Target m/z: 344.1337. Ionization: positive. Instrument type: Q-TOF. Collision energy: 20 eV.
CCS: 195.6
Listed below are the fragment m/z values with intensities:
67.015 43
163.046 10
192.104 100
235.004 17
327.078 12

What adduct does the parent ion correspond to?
[M+H]+
Identify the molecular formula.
C14H16F3N5O2
In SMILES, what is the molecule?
C(c1nnnn1CC(F)(F)F)N1CCOC(c2cccc(O)c2)C1
